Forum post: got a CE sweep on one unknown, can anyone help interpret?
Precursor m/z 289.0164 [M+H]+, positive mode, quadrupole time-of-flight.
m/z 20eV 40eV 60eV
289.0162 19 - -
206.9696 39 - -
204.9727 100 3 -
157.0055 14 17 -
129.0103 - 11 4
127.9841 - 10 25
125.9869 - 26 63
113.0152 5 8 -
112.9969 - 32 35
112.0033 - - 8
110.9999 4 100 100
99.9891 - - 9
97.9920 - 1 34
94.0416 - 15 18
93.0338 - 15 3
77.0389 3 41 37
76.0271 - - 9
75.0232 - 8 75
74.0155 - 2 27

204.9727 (C7H6ClO3S+) is most intense at low collision energy but is overtaken by 110.9999 (C6H4Cl+) at high collision energy.
Q: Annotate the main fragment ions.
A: 204.9727 C7H6ClO3S+; 129.0103 C6H6ClO+; 110.9999 C6H4Cl+; 93.0338 C6H5O+; 77.0389 C6H5+; 75.0232 C6H3+; 74.0155 C6H2+
Q: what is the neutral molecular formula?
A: C9H9ClN4O3S
Q: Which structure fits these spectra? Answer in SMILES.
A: COc1cc(Cl)ccc1S(=O)(=O)Nc1nnc[nH]1
